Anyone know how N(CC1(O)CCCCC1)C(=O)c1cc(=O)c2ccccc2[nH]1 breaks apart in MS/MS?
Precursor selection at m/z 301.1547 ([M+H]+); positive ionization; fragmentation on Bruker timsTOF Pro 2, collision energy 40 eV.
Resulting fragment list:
Big peaks [above 30% of base peak]: 144.045 [C9H6NO+]
Mid-size peaks [5-30%]: 67.055 [C5H7+],95.086 [C7H11+],172.040 [C10H6NO2+],189.067 [C10H9N2O2+]
Small peaks [below 5%]: 93.071 [C7H9+],116.050 [C8H6N+],265.135 [C17H17N2O+]
